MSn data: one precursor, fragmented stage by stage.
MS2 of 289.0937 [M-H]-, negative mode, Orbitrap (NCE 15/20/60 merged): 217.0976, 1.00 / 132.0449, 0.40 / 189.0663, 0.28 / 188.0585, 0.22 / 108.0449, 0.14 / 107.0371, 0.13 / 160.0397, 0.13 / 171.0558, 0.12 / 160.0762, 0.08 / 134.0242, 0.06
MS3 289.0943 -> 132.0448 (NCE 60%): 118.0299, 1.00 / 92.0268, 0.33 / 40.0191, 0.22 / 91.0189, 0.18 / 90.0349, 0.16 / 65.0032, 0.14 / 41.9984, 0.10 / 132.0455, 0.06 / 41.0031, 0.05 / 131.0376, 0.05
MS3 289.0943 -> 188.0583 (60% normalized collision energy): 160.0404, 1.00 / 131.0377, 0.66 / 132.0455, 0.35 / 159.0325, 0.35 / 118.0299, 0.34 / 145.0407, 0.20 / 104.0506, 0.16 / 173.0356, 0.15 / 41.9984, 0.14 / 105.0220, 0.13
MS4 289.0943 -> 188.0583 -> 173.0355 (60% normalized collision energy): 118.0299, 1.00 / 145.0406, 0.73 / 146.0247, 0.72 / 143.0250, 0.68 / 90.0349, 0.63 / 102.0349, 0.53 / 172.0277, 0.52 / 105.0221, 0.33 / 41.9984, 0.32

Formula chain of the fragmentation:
C13H13N4O4- -(C5H7N3O3)-> C8H6NO-
Anyone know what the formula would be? C13H14N4O4. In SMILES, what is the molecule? CCOc1ccccc1NC(=O)c1cn(CC(=O)O)nn1.
